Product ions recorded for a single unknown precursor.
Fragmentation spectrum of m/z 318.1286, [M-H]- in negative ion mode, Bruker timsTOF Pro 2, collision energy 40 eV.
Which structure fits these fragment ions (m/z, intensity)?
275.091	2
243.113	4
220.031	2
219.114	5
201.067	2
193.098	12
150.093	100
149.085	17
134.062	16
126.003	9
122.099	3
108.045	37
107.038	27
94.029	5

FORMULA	C16H21N3O2S
SMILES	C(=O)(NC(C)c1cnc(C)s1)c1cc(O)nc(CC(C)C)c1
